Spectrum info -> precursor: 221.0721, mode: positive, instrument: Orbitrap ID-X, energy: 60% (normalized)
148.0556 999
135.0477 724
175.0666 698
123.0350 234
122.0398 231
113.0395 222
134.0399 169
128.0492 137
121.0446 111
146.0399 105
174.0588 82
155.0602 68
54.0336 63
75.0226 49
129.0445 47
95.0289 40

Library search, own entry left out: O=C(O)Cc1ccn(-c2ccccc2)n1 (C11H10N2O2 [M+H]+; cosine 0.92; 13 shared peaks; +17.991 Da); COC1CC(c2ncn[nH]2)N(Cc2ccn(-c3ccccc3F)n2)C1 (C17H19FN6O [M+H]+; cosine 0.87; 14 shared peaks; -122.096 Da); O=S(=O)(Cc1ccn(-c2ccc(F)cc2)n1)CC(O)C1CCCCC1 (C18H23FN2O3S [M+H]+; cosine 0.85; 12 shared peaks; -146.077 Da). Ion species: [M+H]+. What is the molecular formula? C11H9FN2O2. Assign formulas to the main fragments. 175.0666 C10H8FN2+, 146.0399 C9H5FN+, 128.0492 C9H6N+. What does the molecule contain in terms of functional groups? carboxylic acid; benzene ring; pyrazole; aryl fluoride. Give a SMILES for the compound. O=C(O)Cc1ccn(-c2ccc(F)cc2)n1. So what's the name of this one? 2-[1-(4-fluorophenyl)-1H-pyrazol-3-yl]acetic acid.
